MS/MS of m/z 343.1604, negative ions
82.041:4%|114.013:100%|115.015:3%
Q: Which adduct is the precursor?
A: [M-H]-
Q: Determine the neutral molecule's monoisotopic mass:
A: 344.1671
Q: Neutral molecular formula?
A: C18H24N4OS
Q: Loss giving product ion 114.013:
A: C15H19NO
Q: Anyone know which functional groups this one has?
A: amide; thioether; benzene ring; pyrrolidine
Q: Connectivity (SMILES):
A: Cc1cc(C)cc(C2CCCN2C(=O)CCSc2nnc(C)[nH]2)c1
Q: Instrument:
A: Bruker timsTOF Pro 2
Q: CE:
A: stepped 20/40/60 eV
Q: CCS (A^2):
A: 267.6
